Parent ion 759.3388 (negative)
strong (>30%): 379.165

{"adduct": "[2M-H]-", "formula": "C22H24N2O4", "fragments": "379.165 C22H23N2O4-", "instrument": "Bruker timsTOF Pro 2", "collision_energy": "20 eV", "ccs": "276.7"}
